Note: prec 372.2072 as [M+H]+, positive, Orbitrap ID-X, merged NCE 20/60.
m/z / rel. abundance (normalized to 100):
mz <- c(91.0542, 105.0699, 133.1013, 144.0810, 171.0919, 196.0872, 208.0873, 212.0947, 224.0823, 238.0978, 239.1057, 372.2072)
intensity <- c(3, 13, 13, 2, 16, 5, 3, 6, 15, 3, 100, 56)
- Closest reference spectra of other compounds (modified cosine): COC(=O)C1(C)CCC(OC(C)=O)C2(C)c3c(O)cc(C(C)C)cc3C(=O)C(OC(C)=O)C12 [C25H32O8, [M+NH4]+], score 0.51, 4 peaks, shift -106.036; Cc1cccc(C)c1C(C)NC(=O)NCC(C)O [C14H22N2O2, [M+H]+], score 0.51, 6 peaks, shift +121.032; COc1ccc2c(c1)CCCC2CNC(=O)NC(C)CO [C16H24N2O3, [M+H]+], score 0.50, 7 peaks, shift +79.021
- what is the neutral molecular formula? C24H25N3O
- What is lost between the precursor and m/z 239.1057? C10H13
- Diagnostic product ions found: 91.0542 = benzyl/tropylium
- Which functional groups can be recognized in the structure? methoxy, aniline nitrogen, benzene ring, imidazole
- Identify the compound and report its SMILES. n1(-c2ccc(OC)cc2)cnc2cc(NCc3ccc(C(C)C)cc3)ccc21
